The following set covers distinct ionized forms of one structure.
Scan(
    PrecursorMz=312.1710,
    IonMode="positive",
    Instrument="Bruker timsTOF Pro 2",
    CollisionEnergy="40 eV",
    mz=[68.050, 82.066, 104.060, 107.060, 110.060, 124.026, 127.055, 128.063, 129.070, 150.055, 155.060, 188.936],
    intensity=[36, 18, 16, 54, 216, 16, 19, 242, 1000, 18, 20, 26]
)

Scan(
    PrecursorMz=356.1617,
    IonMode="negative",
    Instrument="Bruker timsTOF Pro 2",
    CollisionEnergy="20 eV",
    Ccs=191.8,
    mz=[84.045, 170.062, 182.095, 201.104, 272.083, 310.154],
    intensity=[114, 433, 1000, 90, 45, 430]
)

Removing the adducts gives 311.1637 from 312.1710 as [M+H]+, 311.1635 from 356.1617 as [M+HCOO]-.
{"formula": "C18H21N3O2", "fragments": "from the [M+HCOO]- precursor, 310.154 C18H20N3O2-, 201.104 C12H13N2O-, 182.095 C8H12N3O2-, 170.062 C11H8NO-, 84.045 C4H6NO-", "smiles": "Cc1noc(C)c1CN(C)C(=O)NC1C2Cc3ccccc3C21"}
